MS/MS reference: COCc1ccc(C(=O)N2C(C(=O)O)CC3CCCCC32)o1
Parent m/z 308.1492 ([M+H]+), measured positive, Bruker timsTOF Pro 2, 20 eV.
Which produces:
**+++ (>30%)** 124.113 [C8H14N+],248.129 [C14H18NO3+],262.144 [C15H20NO3+],276.123 [C15H18NO4+]
**++ (5-30%)** 81.034 [C5H5O+],139.040 [C7H7O3+],232.134 [C14H18NO2+],308.150 [C16H22NO5+]
**+ (<5%)** 97.029 [C5H5O2+],156.066 [C7H10NO3+]
